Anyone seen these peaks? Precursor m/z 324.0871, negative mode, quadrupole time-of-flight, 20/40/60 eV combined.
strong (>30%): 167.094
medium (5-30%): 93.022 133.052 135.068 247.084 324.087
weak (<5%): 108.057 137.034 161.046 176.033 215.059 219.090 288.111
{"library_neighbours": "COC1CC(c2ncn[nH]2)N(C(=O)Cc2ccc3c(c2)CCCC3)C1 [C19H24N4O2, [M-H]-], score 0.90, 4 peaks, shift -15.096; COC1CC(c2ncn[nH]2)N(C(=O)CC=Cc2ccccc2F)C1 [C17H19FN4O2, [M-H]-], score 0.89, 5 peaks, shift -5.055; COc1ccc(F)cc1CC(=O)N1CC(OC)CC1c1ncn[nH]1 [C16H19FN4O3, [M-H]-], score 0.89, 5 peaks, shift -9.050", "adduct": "[M-H]-", "neutral_mass": "325.0942", "candidate_formulas": "C13H16ClN5O3 (+0.6 ppm), C11H20FN3O3S2 (+4.2 ppm), C12H17F2NO7 (-9.0 ppm); 60 CHNOPSFCl formulas within 10 ppm", "formula": "C13H16ClN5O3", "precursor_ion": "C13H15ClN5O3-", "smiles": "Clc1onc(C)c1CC(=O)N1CC(OC)CC1c1ncn[nH]1"}
